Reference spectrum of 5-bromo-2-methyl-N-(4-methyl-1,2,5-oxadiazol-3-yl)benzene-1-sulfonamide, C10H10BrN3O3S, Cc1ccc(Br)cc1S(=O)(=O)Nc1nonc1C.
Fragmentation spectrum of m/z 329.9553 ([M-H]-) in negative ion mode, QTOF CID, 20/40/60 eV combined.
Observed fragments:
# Peak m/z,I(rel),label
329.9568,0.14,C10H9BrN3O3S-
288.9289,0.14,
272.9346,0.05,
248.9223,0.06,
232.9279,1.00,C7H6BrO2S-
168.9663,0.08,C7H6Br-
78.9193,0.54,Br-
